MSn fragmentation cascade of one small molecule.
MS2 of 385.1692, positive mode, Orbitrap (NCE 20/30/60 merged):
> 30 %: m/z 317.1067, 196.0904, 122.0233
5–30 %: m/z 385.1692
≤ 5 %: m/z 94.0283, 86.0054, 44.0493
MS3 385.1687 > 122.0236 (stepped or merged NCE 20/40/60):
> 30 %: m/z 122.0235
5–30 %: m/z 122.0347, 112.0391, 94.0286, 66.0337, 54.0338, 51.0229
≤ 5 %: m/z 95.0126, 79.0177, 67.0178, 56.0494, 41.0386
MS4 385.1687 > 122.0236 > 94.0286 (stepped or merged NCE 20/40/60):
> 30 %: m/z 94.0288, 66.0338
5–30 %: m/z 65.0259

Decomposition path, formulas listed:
C20H25N4O2S+ -(C14H21N3S)-> C6H4NO2+ -(CO)-> C5H4NO+
adduct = [M+H]+
formula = C20H24N4O2S
smiles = O=C(c1ccc(OC2CCCC2)nc1)N1CC2CN(c3nccs3)CC2C1
